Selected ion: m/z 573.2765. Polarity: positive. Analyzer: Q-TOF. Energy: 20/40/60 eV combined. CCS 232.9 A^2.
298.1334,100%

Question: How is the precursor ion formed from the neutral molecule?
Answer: [2M+Na]+
Question: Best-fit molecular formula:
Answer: C15H18FN3O
